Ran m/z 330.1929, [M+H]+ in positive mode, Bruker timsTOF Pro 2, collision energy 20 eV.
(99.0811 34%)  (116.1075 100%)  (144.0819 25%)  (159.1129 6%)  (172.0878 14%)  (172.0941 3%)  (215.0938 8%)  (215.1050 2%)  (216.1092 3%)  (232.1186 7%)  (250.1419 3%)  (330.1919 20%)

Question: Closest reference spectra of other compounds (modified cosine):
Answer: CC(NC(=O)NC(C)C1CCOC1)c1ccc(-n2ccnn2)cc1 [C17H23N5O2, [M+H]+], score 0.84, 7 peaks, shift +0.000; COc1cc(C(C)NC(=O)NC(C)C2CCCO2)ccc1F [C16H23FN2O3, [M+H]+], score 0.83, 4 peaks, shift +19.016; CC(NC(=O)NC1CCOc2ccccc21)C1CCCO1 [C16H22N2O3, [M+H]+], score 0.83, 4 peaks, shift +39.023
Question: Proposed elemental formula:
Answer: C17H23N5O2
Question: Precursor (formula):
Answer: C17H24N5O2+
Question: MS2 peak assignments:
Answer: 232.1186 C11H14N5O+, 215.0938 C11H11N4O+, 172.0878 C10H10N3+, 116.1075 C6H14NO+, 99.0811 C6H11O+
Question: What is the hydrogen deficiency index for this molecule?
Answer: 9
Question: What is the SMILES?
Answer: CC(NC(=O)NCC1(C)CCCO1)c1ccc(-n2ccnn2)cc1
Question: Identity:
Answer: 3-[(2-methyloxolan-2-yl)methyl]-1-{1-[4-(1H-1,2,3-triazol-1-yl)phenyl]ethyl}urea
